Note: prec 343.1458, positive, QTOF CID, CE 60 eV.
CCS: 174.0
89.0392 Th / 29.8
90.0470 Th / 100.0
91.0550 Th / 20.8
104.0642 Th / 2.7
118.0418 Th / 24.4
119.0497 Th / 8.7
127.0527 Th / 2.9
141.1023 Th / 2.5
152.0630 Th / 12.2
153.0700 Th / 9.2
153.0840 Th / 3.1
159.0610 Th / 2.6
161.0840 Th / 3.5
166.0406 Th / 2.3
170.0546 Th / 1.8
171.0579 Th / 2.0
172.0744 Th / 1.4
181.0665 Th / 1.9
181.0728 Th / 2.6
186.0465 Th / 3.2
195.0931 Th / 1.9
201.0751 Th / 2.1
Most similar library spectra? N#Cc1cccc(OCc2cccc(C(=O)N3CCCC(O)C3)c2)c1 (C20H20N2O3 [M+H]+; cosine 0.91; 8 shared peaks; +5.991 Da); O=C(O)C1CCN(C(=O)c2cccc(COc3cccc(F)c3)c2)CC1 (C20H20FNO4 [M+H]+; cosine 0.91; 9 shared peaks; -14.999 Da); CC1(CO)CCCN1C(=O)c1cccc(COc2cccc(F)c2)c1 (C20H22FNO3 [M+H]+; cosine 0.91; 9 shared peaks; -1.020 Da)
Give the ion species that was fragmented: [M+H]+
Possible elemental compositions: C19H19FN2O3 (+1.6 ppm), C15H18N8S (+3.0 ppm), C11H23FN4O5S (+3.5 ppm), C11H24ClFN6OS (-5.7 ppm), C13H28Cl2N4S (-7.7 ppm); 65 CHNOPSFCl formulas within 10 ppm
Formula: C19H19FN2O3
Assigned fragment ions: 161.0840 C10H11NO+, 153.0700 C12H9+, 119.0497 C8H7O+, 118.0418 C8H6O+
Identify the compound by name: 1-{3-[(3-fluorophenoxy)methyl]benzoyl}-1,4-diazepan-5-one
What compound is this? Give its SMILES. O=C1CCN(C(=O)c2cccc(COc3cccc(F)c3)c2)CCN1
